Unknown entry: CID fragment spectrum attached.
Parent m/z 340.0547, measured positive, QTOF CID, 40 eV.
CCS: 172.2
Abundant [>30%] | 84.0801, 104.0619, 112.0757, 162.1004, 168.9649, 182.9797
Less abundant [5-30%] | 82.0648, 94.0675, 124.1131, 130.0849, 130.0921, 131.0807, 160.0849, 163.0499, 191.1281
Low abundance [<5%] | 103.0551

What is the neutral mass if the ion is [M+H]+? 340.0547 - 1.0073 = 339.0474 Da.
Elemental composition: C15H18BrNO3, +1.2 ppm, RDBE 7.
Interpreting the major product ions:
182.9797 C8H8Br+, loss of C7H11NO3
168.9649 C7H6Br+, loss of C8H13NO3
130.0849 C6H12NO2+, loss of C9H7BrO
124.1131 C8H14N+, loss of C7H5BrO3
112.0757 C6H10NO+, loss of C9H9BrO2
104.0619 C8H8+, loss of C7H11BrNO3
84.0801 C5H10N+, loss of C10H9BrO3; tetrahydropyridinium (piperidine type)
Bond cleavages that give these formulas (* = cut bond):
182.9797 *CCc1ccc(Br)cc1
168.9649 *Cc1ccc(Br)cc1
130.0849 *N1CCC(C(=O)O)CC1
104.0619 *CCc1ccc(*)cc1
Thus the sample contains 1-[3-(4-bromophenyl)propanoyl]piperidine-4-carboxylic acid (C15H18BrNO3), drawn as O=C(O)C1CCN(C(=O)CCc2ccc(Br)cc2)CC1.
